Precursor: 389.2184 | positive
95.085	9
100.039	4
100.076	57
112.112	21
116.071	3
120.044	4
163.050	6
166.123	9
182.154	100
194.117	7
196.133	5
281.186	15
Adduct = [M+H]+
Candidate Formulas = C11H30FN8O4P (-0.1 ppm), C20H28N4O4 (+0.2 ppm), C20H34ClFN2S (-1.0 ppm); 36 CHNOPSFCl formulas within 5 ppm
Formula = C20H28N4O4
Name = 3-[3-(furan-2-yl)-1,2,4-oxadiazol-5-yl]-1-{4-[2-(morpholin-4-yl)ethyl]piperidin-1-yl}propan-1-one
Smiles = N1(C(=O)CCc2nc(-c3ccco3)no2)CCC(CCN2CCOCC2)CC1
Instrument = Orbitrap ID-X
Collision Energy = NCE 45%
